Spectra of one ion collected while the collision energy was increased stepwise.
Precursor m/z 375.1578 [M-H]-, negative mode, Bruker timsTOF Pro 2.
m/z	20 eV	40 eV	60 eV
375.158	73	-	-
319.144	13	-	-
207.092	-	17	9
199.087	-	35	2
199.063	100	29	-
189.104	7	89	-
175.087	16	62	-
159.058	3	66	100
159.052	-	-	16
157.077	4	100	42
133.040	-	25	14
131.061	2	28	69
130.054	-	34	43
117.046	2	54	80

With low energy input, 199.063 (C10H7N4O-) is the prominent product ion; with high energy input, 159.058 (C9H7N2O-) is.
fragments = 199.087 C12H11N2O-, 199.063 C10H7N4O-, 189.104 C11H13N2O-, 175.087 C10H11N2O-, 159.058 C9H7N2O-, 157.077 C10H9N2-, 133.040 C7H5N2O-, 131.061 C8H7N2-
formula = C20H20N6O2
smiles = Cc1ccccc1-c1nnn(CC(=O)N2c3ccccc3NC(=O)C2(C)C)n1
name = 3,3-dimethyl-4-{2-[5-(2-methylphenyl)-2H-1,2,3,4-tetrazol-2-yl]acetyl}-1,2,3,4-tetrahydroquinoxalin-2-one
